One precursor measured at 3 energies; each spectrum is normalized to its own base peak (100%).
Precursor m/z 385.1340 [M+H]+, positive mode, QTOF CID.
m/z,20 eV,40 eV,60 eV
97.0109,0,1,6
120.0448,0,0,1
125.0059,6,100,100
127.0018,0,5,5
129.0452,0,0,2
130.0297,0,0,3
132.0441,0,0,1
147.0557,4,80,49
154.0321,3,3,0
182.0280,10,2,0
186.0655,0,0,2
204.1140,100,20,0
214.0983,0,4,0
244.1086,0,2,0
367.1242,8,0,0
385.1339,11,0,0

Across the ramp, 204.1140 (C11H14N3O+) is the base peak at the low end and 125.0059 (C6H5OS+) at the high end.
Question: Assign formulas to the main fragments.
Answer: 204.1140 C11H14N3O+, 147.0557 C8H7N2O+, 125.0059 C6H5OS+
Question: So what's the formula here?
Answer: C19H20N4O3S
Question: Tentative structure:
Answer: CCN(Cc1nc2ccccc2c(=O)[nH]1)C(=O)CNC(=O)c1ccc(C)s1
